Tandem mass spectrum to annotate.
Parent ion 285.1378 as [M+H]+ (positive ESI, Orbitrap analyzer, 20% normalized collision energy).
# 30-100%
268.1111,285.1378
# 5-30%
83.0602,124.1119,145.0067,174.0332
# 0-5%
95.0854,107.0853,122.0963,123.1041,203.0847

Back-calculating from [M+H]+, 285.1378 - 1.0073 yields a neutral mass of 284.1305 Da.
Formula: C12H20N4O2S, -0.6 ppm, RDBE 5 (one of 13 candidates at 5 ppm).
With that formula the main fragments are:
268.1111 C12H18N3O2S+, loss of ammonia (H3N)
203.0847 C8H15N2O2S+, loss of C4H6N2
174.0332 C5H8N3O2S+, loss of C7H13N
145.0067 C4H5N2O2S+, loss of C8H16N2
124.1119 C8H14N+, loss of C4H7N3O2S
123.1041 C8H13N+, loss of C4H8N3O2S
122.0963 C8H12N+, loss of C4H9N3O2S
83.0602 C4H7N2+, loss of C8H14N2O2S
Substructures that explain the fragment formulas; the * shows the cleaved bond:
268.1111 *C1CCCC2CN(S(=O)(=O)c3cn[nH]c3C)CC12
203.0847 *S(=O)(=O)N1CC2CCCC(N)C2C1
145.0067 *S(=O)(=O)c1cn[nH]c1C
123.1041 *C1CCCC2CN(*)CC12
Formula C12H20N4O2S - structure N1(S(=O)(=O)c2cn[nH]c2C)CC2CCCC(N)C2C1.
